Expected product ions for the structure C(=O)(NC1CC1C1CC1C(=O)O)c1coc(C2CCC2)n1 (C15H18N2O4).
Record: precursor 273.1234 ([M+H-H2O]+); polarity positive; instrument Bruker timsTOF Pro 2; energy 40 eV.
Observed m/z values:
**+++, over 30%** 150.055 [C8H8NO2+]
**++, 5 to 30%** 122.060 [C7H8NO+]	77.039 [C6H5+]	94.065 [C6H8N+]	79.054 [C6H7+]	67.055 [C5H7+]	122.024 [C6H4NO2+]	107.049 [C7H7O+]
